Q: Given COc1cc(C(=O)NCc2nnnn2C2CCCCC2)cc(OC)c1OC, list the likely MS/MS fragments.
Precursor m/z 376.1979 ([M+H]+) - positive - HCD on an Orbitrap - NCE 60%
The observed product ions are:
79.0539   130
81.0331   69
81.0695   68 C6H9+
96.0566   64
109.0644   102 C7H9O+
122.0358   78
124.0515   146
139.0750   235 C8H11O2+
152.0464   336
167.0701   177 C9H11O3+
185.0807   58
195.0649   999 C10H11O4+
